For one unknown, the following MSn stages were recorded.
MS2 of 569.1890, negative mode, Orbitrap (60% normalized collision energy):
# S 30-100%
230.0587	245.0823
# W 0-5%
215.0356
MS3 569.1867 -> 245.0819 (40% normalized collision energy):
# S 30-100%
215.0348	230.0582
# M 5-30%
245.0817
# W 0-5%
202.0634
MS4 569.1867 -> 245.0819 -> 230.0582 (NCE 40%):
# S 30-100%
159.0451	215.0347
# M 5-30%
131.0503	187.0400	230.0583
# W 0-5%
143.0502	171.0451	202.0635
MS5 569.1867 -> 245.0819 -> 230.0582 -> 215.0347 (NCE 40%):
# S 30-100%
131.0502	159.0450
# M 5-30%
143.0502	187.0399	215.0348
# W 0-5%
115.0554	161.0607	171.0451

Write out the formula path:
C26H33O14- -(C12H20O10)-> C14H13O4- -(CH3)-> C13H10O4- -(CH3)-> C12H7O4-
Adduct	[M-H]-
Formula	C26H34O14
Class	Organic oxygen compounds > Organooxygen compounds
Smiles	COc1cc(OC2OC(COC3OC(CO)C(O)C(O)C3O)C(O)C(O)C2O)c2c(O)c(C(C)=O)c(C)cc2c1
Name	Torachrysone gentiobioside
